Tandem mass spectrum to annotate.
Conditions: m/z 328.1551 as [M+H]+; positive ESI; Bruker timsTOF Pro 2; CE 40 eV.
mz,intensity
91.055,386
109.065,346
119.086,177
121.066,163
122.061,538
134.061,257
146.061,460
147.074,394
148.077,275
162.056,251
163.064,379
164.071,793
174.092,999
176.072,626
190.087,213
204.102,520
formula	C19H21NO4
groups	lactam; alcohol; benzene ring
smiles	Cc1ccccc1OCC(O)COc1ccc2c(c1)CCC(=O)N2
